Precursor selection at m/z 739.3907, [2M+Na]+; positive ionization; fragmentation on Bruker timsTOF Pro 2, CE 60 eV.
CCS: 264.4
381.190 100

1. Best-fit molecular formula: C19H26N4O3
2. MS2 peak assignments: 381.190 C19H26N4NaO3+
3. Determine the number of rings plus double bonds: 9
